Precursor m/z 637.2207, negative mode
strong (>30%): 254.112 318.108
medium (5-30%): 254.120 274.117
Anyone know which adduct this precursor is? [2M-H]-. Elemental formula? C13H16F3N3O3. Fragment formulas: 274.117 C12H15F3N3O-, 254.112 C12H14F2N3O-. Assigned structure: Cc1cc(C)n(CC(=O)N2CCC(C(=O)O)(C(F)(F)F)C2)n1. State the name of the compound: 1-[2-(3,5-dimethyl-1H-pyrazol-1-yl)acetyl]-3-(trifluoromethyl)pyrrolidine-3-carboxylic acid. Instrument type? Bruker timsTOF Pro 2. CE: 20 eV. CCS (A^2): 233.9.
